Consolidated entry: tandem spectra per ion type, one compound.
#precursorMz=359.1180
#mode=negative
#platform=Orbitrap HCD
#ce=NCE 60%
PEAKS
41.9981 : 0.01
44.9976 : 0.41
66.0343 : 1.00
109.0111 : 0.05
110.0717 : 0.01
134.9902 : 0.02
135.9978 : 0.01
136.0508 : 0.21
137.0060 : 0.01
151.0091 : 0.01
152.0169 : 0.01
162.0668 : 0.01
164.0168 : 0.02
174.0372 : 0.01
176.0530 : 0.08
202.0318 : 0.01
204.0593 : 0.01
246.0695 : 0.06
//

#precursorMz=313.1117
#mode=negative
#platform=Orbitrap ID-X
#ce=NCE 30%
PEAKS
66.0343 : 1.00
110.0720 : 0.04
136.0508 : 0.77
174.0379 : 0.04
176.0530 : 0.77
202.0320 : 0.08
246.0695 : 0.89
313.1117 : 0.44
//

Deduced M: 314.1198 from 359.1180 as [M+HCOO]-, 314.1190 from 313.1117 as [M-H]-.
1. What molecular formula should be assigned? C16H18N4OS
2. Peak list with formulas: from the [M+HCOO]- precursor, 246.0695 C12H12N3OS-; 109.0111 C6H5S-; 66.0343 C4H4N-
3. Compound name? EiM08-39301
4. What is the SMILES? Cc1n[nH]c(C)c1NC(=O)CC(c1ccsc1)n1cccc1
